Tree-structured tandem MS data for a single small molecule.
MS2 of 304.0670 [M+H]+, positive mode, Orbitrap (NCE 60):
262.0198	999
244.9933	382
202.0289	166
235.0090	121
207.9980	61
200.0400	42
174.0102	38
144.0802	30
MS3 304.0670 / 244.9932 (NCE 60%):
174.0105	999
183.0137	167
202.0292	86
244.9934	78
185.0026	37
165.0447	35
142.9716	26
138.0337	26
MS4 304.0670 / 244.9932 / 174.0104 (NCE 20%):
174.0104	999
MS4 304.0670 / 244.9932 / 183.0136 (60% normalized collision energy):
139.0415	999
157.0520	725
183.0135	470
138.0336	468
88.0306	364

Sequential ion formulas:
C15H15ClN3S+, minus C3H9N gives C12H6ClN2S+
formula	C15H14ClN3S
smiles	CC(C)Nc1ncnc2cc(-c3ccc(Cl)cc3)sc12
name	N-[6-(4-chlorophenyl)thieno[3,2-d]pyrimidin-4-yl]-N-isopropylamine
